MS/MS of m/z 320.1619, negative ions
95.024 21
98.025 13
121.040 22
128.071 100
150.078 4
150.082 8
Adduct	[M-H]-
Formula	C16H23N3O4
Smiles	CC1(C(=O)O)CCN(C(=O)CCc2nc(C3CCCC3)no2)C1
Instrument	Bruker timsTOF Pro 2
Collision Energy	60 eV
Ccs	258.2
